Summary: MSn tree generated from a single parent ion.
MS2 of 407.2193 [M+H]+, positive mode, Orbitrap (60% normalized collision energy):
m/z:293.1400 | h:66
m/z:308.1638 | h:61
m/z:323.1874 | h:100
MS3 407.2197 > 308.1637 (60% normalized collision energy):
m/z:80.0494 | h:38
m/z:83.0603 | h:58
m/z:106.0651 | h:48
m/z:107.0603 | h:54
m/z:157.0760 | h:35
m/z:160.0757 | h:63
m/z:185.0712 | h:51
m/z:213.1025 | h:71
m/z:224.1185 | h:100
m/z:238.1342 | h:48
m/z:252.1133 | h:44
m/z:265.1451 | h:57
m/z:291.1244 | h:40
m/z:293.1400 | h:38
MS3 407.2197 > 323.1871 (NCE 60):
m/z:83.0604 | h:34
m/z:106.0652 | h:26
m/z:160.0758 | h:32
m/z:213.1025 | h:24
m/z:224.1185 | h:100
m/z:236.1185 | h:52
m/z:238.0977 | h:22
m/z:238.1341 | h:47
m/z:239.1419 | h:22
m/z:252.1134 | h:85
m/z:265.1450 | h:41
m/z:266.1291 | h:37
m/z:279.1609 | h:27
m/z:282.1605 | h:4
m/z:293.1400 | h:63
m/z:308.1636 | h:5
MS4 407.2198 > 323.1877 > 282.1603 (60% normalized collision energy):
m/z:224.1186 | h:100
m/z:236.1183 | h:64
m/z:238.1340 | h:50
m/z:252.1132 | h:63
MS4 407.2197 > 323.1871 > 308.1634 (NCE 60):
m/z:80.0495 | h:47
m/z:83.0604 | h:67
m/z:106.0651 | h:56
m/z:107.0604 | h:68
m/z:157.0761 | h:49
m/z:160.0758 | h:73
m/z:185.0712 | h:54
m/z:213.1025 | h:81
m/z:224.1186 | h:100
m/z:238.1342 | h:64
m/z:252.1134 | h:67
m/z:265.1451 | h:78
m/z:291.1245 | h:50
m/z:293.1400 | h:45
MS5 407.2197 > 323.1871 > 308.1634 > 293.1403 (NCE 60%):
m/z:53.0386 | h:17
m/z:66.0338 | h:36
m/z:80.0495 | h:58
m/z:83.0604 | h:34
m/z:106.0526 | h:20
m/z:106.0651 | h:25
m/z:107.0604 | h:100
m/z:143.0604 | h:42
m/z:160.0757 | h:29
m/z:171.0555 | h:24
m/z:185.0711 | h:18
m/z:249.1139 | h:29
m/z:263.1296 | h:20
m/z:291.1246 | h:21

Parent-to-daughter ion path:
C22H27N6O2+ -(C3H4N2O)-> C19H23N4O+ -(C2H3N)-> C17H20N3O+
C22H27N6O2+ -(C3H4N2O)-> C19H23N4O+ -(CH3)-> C18H20N4O+ -(CH3)-> C17H17N4O+
Based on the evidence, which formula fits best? C22H26N6O2. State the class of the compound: Azoles. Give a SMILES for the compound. CCC(Nc1cc(C)nc2c(-c3ccc(OC)cc3C)c(C)nn12)c1nc(C)no1. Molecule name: Verucerfont.
